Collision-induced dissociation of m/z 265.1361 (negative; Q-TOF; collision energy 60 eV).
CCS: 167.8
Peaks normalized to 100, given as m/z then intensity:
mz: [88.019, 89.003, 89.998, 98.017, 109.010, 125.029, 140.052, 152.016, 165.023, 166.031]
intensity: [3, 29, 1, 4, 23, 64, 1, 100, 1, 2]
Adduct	[M-H]-
Formula	C14H19FN2O2
Smiles	COc1cc(F)cc(NC(=O)CC2CCNCC2)c1
